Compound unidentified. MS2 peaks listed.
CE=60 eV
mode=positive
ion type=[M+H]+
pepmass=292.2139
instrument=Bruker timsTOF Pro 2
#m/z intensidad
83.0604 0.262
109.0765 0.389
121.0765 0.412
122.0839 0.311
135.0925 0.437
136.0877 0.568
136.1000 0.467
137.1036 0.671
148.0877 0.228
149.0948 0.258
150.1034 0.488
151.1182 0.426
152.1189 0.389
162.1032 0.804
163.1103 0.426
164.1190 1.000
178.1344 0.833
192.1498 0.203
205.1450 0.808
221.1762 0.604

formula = C15H25N5O
smiles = CCNC(=O)N1CCN(c2cc(C)nc(C(C)C)n2)CC1
